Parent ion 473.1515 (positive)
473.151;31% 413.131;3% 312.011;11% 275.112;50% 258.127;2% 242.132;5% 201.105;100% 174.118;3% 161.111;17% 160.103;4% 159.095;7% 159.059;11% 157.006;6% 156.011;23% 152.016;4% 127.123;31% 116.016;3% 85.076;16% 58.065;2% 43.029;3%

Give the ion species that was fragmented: [M+H]+. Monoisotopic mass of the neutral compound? 472.1450. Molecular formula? C19H28N4O6S2. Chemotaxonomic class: Beta lactams. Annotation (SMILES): CC(=O)OCC1=C(C(=O)O)N2C(=O)C(NC(=O)CSC(=NC(C)C)NC(C)C)C2SC1. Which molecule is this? Cefathiamidine. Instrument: Orbitrap ID-X. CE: NCE 20.
